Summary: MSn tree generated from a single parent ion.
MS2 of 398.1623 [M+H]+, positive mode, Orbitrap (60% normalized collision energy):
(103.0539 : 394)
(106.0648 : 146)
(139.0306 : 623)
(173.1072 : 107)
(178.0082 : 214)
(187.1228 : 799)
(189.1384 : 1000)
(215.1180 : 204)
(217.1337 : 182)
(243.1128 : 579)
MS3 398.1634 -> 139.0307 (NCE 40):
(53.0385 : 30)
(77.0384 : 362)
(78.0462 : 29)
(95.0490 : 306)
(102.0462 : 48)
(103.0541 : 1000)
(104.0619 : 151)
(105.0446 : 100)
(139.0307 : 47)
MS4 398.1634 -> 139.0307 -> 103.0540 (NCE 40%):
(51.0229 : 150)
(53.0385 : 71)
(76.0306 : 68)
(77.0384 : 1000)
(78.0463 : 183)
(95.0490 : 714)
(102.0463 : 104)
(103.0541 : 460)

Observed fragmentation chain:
C22H25ClN3O2+ -(C14H17N3O2)-> C8H8Cl+ -(ClH)-> C8H7+
Write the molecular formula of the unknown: C22H24ClN3O2. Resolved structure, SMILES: c1(Cl)ccc(CCNC(=O)c2ccc3c(c2)N(C)C(=O)C2CCCCN32)cc1. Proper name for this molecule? N-[2-(4-CHLOROPHENYL)ETHYL]-5-METHYL-6-OXO-5H,6H,6AH,7H,8H,9H,10H-PYRIDO[1,2-A]QUINOXALINE-3-CARBOXAMIDE.
